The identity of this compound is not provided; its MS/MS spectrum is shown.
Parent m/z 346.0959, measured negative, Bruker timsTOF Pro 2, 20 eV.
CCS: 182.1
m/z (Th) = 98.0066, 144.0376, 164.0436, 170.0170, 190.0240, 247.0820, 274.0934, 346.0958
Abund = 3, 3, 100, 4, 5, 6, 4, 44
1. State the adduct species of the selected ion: [M-H]-
2. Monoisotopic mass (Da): 347.1028
3. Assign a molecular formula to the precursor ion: C13H15F3N5OS-
4. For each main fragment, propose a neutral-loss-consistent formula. 247.0820 C9H10F3N4O-, 190.0240 C6H3F3N3O-, 164.0436 C5H5F3N3-
5. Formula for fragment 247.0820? C9H10F3N4O-
6. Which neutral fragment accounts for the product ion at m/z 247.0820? C4H5NS
7. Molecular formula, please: C13H16F3N5OS
8. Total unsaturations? 7
9. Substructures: urea; pyrazole; thiazole; trifluoromethyl
10. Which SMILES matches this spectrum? Cc1cnc(C(C)(C)NC(=O)Nc2cnn(CC(F)(F)F)c2)s1
11. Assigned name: 3-[2-(5-methyl-1,3-thiazol-2-yl)propan-2-yl]-1-[1-(2,2,2-trifluoroethyl)-1H-pyrazol-4-yl]urea
